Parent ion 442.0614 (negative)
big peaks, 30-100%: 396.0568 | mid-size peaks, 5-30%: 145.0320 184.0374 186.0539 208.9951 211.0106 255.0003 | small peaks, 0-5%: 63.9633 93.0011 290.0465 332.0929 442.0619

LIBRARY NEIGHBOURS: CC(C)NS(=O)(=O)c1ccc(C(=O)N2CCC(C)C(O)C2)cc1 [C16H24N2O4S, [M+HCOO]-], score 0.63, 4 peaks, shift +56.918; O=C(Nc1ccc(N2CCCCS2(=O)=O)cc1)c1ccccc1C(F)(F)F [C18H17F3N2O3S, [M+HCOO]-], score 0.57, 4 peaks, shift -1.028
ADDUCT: [M+HCOO]-
FORMULA: C15H18F3NO4S2
SMILES: O=S1(=O)CCCC(CS(=O)(=O)N2CCc3c2cccc3C(F)(F)F)C1
NAME: 3-({[4-(trifluoromethyl)-2,3-dihydro-1H-indol-1-yl]sulfonyl}methyl)-1lambda6-thiane-1,1-dione
INSTRUMENT: Bruker timsTOF Pro 2
COLLISION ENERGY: stepped 20/40/60 eV
CCS: 190.1
